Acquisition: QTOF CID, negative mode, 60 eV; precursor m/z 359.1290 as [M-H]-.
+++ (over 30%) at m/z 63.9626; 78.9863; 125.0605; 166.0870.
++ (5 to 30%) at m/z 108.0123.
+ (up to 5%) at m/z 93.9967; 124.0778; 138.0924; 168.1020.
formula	C15H24N2O6S
smiles	O=C(O)CN(CC1CN(C(=O)C2CC2C2CC2)CCO1)S(C)(=O)=O
